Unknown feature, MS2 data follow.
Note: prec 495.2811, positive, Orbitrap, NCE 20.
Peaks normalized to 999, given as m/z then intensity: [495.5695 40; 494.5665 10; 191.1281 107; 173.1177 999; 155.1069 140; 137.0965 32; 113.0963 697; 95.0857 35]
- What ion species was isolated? [M+H]+
- Enter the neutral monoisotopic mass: 494.2727
- Deduce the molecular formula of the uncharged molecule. C23H42O11
- Unsaturation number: 3
- Chemical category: Carbohydrates and carbohydrate conjugates
- What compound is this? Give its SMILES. CCC(C)C(CC(O)CC(=O)O)OC(=O)CC(O)CC(OC1OC(CO)C(O)C1O)C(C)CC
